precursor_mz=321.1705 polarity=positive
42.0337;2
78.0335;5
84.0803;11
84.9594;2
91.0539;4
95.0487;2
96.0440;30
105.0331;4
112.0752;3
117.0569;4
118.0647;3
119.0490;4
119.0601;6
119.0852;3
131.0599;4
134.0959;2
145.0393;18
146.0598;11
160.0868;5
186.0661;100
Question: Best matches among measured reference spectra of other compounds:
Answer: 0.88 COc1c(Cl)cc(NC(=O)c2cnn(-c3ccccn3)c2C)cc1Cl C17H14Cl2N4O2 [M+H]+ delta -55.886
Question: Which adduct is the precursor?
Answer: [M+H]+
Question: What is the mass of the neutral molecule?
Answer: 320.1637
Question: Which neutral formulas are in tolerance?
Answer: C15H25FO6 (-0.9 ppm), C11H21F5N4O (-1.0 ppm), C19H20N4O (-1.5 ppm), C11H22ClFN8 (-2.4 ppm), C18H24O5 (+2.7 ppm); 14 CHNOPSFCl formulas within 5 ppm
Question: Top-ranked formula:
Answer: C19H20N4O
Question: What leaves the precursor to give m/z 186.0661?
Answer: C9H13N
Question: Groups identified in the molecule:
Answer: amide, benzene ring, pyridine, pyrazole
Question: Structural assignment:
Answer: Cc1cc(C)c(NC(=O)c2cnn(-c3ccccn3)c2C)c(C)c1
Question: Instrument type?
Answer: Orbitrap ID-X
Question: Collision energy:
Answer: 60% (normalized)
